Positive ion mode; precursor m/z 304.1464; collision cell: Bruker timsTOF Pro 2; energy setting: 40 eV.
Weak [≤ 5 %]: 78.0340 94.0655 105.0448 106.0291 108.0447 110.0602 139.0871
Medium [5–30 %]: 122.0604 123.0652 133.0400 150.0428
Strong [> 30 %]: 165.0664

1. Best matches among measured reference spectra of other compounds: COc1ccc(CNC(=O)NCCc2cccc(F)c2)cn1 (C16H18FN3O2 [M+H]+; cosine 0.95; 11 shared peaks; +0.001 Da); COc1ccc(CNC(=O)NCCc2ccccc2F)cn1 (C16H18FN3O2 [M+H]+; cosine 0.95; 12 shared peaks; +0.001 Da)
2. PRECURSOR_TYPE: [M+H]+
3. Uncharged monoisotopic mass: 303.1383
4. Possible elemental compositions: C16H18FN3O2 (+2.7 ppm), C16H21N3OS (-4.7 ppm), C10H20F3N3O4 (-4.8 ppm), C8H22FN5O4S (+4.8 ppm); 27 CHNOPSFCl formulas within 10 ppm
5. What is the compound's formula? C16H18FN3O2
6. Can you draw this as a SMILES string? c1(CCNC(=O)NCc2ccc(OC)nc2)ccc(F)cc1
7. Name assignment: 1-[2-(4-fluorophenyl)ethyl]-3-[(6-methoxypyridin-3-yl)methyl]urea
